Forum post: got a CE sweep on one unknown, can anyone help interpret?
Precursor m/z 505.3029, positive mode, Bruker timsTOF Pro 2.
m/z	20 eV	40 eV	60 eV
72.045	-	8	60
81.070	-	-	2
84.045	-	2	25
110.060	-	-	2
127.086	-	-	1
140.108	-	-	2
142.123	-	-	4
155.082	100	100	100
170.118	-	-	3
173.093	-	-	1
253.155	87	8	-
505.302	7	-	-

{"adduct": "[2M+H]+", "fragments": "253.155 C13H21N2O3+, 155.082 C7H11N2O2+, 84.045 C4H6NO+, 72.045 C3H6NO+", "formula": "C13H20N2O3", "smiles": "CC1(C2CC2)COCCN1C(=O)C1CCC(=O)N1"}
